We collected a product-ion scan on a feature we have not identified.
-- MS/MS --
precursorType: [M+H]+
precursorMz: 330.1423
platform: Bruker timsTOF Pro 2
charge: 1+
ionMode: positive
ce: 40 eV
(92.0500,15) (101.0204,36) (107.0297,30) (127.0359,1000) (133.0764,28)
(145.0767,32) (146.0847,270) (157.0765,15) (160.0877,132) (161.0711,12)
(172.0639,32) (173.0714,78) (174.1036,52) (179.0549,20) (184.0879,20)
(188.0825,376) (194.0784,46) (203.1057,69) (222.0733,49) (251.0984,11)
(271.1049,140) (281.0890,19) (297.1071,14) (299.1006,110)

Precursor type [M+H]+; M(neutral) = 330.1423 - 1.0073 = 329.1350 Da.
Entry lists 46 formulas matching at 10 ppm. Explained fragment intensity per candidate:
C15H18F3N3O2 -0.3 ppm, 92%
C13H15N9O2 +0.5 ppm, 96%
C18H17F2N3O +3.2 ppm, 99%
C8H15F4N9O +4.4 ppm, 97%
Fragments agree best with C18H17F2N3O, which has 11 rings plus double bonds and a +3.2 ppm error.
Fragment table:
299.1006 C17H13F2N2O+, loss of methylamine (CH5N)
203.1057 C11H13N3O+, loss of C7H5F2
188.0825 C10H10N3O+, loss of C8H8F2
173.0714 C10H9N2O+, loss of C8H9F2N
172.0639 C10H8N2O+, loss of C8H10F2N
127.0359 C7H5F2+, loss of C11H13N3O
107.0297 C7H4F+, loss of C11H14FN3O
Fragmentation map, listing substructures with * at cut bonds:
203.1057 *N(C)Cc1cc(=O)n2cc(C)ccc2n1
173.0714 *Cc1cc(=O)n2cc(C)ccc2n1
172.0639 *Cc1cc(=O)n2cc(C)ccc2n1
127.0359 *Cc1ccc(F)c(F)c1
These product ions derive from Cc1ccc2nc(CN(C)Cc3ccc(F)c(F)c3)cc(=O)n2c1, molecular formula C18H17F2N3O.
